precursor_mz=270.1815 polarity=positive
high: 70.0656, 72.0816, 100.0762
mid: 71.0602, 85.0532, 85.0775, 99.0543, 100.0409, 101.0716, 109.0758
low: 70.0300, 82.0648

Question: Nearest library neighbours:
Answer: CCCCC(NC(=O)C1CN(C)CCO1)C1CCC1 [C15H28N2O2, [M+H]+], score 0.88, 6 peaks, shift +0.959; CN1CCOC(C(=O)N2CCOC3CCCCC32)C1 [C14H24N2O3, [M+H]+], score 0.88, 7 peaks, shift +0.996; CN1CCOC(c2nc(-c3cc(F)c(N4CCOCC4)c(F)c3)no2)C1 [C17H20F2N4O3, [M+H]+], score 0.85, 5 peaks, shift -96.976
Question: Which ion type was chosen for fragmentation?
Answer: [M+H]+
Question: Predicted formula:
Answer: C13H23N3O3
Question: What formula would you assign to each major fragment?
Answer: 100.0762 C5H10NO+, 72.0816 C4H10N+, 70.0656 C4H8N+
Question: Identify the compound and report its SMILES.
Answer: CC(C)N1CCN(C(=O)C2CN(C)CCO2)CC1=O
Question: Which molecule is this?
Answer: 4-(4-methylmorpholine-2-carbonyl)-1-(propan-2-yl)piperazin-2-one
Question: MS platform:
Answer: Bruker timsTOF Pro 2
Question: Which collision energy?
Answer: 60 eV
Question: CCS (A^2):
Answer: 168.2
